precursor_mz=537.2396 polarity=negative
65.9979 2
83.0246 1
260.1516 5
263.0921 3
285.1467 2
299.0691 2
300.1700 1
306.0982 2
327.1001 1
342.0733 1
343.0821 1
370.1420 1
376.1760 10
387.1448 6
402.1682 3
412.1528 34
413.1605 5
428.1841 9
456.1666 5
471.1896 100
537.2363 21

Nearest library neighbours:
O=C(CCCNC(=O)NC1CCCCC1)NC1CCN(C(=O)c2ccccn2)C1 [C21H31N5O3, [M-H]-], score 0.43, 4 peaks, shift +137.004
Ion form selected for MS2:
[M-H]-
Mass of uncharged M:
538.2459
Assigned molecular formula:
C28H35ClN6O3
Which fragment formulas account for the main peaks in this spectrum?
471.1896 C23H28ClN6O3-; 456.1666 C22H25ClN6O3-; 428.1841 C22H27ClN5O2-; 412.1528 C21H23ClN5O2-
Translate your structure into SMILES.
COc1c(Nc2ncc(Cl)c(NC3C4C=CC(C4)C3C(N)=O)n2)ccc2c1CCC(N1CCOCC1)CC2
Instrument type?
Orbitrap ID-X, MSn scans merged into one pseudo-MS2
Collision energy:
stepped or merged NCE 20/30/40/60
